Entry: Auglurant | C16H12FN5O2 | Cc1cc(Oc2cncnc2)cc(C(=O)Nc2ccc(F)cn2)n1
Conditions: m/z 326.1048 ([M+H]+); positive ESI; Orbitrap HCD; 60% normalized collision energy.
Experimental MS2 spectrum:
Big peaks (30-100%): 159.055
Mid-size peaks (5-30%): 104.049 [C7H6N+] / 114.035 / 131.060 / 158.047 / 186.066 [C10H8N3O+] / 204.077
Small peaks (0-5%): 53.038 / 96.024 [C5H3FN+] / 113.034 / 122.060 [C7H8NO+] / 132.044
